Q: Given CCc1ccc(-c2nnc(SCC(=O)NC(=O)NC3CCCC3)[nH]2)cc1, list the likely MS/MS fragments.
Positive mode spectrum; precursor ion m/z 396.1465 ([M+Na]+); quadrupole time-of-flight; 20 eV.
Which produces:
30-100%:
268.053 [C12H11N3NaOS+] 311.060 [C15H11N4O2S+] 396.149 [C18H23N5NaO2S+]
5-30%:
285.075 311.053
0-5%:
285.083 312.048
